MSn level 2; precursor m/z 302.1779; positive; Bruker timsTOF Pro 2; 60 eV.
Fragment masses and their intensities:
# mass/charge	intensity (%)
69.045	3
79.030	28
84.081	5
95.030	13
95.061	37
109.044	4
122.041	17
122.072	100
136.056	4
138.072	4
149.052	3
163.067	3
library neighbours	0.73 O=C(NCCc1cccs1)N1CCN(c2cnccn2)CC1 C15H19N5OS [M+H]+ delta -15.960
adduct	[M+H]+
neutral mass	301.1703
formula	C16H20FN5
fragments	122.072 C6H8N3+, 95.061 C5H7N2+, 79.030 C4H3N2+
smiles	Fc1ccc(N2CCN(CCNc3cnccn3)CC2)cc1
name	N-{2-[4-(4-fluorophenyl)piperazin-1-yl]ethyl}pyrazin-2-amine
